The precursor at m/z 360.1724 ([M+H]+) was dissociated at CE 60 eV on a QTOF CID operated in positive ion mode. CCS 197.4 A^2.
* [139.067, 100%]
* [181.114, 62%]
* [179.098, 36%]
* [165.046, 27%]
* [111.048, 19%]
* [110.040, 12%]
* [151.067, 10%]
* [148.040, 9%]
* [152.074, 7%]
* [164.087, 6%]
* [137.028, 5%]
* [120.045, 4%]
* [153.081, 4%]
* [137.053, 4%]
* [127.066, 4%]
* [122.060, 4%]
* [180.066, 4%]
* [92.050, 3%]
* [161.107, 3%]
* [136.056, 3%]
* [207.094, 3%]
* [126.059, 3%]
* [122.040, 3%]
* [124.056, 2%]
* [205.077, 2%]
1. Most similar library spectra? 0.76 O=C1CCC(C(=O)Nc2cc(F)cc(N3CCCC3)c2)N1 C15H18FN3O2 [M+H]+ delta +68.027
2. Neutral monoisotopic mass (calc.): 359.1645
3. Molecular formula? C19H22FN3O3
4. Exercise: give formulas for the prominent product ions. 181.114 C10H14FN2+; 179.098 C10H12FN2+; 139.067 C7H8FN2+
5. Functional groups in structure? ester; amide; methoxy; aniline nitrogen; benzene ring; pyrrolidine; aryl fluoride
6. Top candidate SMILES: COC(=O)c1c(C)[nH]c(C(=O)Nc2cc(F)cc(N3CCCC3)c2)c1C
